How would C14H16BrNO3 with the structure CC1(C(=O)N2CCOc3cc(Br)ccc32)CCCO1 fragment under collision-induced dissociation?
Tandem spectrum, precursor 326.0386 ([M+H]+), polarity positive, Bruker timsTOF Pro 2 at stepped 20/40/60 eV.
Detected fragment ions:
Strong: 85.0660 [C5H9O+]
Medium: 279.9976 [C12H11BrNO2+], 326.0392 [C14H17BrNO3+], 308.0291 [C14H15BrNO2+], 265.9822 [C11H9BrNO2+], 229.1100 [C14H15NO2+], 201.1159 [C13H15NO+], 186.0921 [C12H12NO+]
CCS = 162.6
